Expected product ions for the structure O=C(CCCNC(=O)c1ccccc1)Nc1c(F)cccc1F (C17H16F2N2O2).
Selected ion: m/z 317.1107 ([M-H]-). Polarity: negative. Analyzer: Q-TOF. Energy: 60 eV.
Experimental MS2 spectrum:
mass: 88.019 108.025 128.032 136.020 150.035
I(rel): 30 11 100 2 3
assignment: [C6H2N-] [C6H3FN-] [C6H4F2N-] - -
